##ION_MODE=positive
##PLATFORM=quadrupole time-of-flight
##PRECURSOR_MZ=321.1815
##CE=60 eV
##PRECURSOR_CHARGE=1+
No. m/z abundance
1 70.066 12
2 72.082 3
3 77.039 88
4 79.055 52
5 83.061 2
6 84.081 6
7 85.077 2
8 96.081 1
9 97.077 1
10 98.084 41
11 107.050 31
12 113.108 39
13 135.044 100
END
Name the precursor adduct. [M+H]+
Formulas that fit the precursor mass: C17H24N2O4 (+1.9 ppm), C18H20N6 (-2.3 ppm), C7H23ClF2N10 (-6.7 ppm), C14H28N2O4S (-8.6 ppm); 26 CHNOPSFCl formulas within 10 ppm
Give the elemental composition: C17H24N2O4
Give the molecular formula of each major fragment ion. 135.044 C8H7O2+, 113.108 C6H13N2+, 98.084 C5H10N2+, 79.055 C6H7+, 77.039 C6H5+
Which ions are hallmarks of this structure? 77.039 = phenyl
Which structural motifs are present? ester; amide; phenol; methoxy; tertiary amine; benzene ring; piperazine
In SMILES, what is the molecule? N1(C(=O)c2cccc(C)c2O)CCN(CCC(=O)OC)CC1C
